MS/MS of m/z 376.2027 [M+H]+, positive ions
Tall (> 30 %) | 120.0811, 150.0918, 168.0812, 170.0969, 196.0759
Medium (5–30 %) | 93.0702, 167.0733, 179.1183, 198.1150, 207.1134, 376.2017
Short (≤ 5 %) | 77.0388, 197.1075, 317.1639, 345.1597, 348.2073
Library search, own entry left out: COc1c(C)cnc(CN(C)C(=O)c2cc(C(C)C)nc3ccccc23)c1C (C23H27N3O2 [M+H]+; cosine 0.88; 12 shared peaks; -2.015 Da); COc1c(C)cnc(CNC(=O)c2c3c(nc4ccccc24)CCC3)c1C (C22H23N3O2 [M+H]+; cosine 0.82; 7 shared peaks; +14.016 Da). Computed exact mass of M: 375.1947. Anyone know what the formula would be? C23H25N3O2. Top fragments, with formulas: 196.0759 C13H10NO+, 170.0969 C12H12N+, 168.0812 C12H10N+, 150.0918 C9H12NO+, 120.0811 C8H10N+. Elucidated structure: Cc1cnc(CN(C)C(=O)c2cc(C3CC3)nc3ccccc23)c(C)c1OC. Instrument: Bruker timsTOF Pro 2. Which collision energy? 40 eV. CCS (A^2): 199.4.
